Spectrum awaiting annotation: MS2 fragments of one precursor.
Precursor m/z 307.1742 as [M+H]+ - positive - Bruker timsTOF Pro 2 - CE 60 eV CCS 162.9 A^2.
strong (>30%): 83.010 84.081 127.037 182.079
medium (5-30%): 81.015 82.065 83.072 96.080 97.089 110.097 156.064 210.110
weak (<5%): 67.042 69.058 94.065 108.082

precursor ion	C13H22F3N4O+
fragments	182.079 C7H11F3NO+; 127.037 C4H6F3O+; 84.081 C5H10N+
diagnostic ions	84.081 = tetrahydropyridinium (piperidine type)
formula	C13H21F3N4O
groups	tertiary amine, piperidine, trifluoromethyl
smiles	Cc1nc(C)n(C2CCCN(CCOCC(F)(F)F)C2)n1
